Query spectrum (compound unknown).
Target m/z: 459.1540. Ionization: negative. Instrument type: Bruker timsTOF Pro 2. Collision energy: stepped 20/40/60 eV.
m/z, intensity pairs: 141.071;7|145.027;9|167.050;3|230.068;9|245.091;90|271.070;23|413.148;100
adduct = [M+HCOO]-
formula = C23H21F3N2O2
smiles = CC(NC(=O)CNC(=O)Cc1cccc2ccccc12)c1cccc(C(F)(F)F)c1
